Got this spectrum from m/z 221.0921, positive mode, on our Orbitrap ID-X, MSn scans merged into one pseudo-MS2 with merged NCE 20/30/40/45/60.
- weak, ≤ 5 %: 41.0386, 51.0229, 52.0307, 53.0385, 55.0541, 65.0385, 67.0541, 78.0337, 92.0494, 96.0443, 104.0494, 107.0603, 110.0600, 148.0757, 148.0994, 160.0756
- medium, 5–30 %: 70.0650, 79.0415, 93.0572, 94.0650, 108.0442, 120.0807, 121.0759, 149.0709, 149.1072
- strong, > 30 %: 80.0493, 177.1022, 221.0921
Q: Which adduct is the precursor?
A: [M+H]+
Q: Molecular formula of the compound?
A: C11H12N2O3
Q: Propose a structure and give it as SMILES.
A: O=C(O)C1CCCN1C(=O)c1ccncc1
